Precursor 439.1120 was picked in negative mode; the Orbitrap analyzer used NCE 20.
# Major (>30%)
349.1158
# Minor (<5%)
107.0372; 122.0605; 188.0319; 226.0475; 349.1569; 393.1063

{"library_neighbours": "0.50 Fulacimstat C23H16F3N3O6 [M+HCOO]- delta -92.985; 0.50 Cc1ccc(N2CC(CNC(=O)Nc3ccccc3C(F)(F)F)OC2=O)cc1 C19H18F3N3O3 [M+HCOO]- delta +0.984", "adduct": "[M+HCOO]-", "candidate_formulas": "C9H24ClFN8O2S2 (+0.4 ppm), C19H17F3N2O4 (-0.6 ppm), C17H22N4O3S2 (+1.2 ppm), C16H18F4N2O5 (-3.5 ppm), C12H22F4N4O2S2 (+4.5 ppm); 95 CHNOPSFCl formulas within 5 ppm", "formula": "C19H17F3N2O4", "fragments": "349.1158 C18H16F3N2O2-; 122.0605 C7H8NO-", "smiles": "COc1ccc(N2CC(CNC(=O)c3cccc(C(F)(F)F)c3)OC2=O)cc1"}
